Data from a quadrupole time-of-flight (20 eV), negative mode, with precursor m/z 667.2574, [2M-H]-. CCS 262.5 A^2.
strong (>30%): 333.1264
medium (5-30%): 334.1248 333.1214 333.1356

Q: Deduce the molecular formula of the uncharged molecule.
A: C20H18N2O3
Q: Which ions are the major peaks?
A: 333.1264 C20H17N2O3-
Q: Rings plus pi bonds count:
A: 13
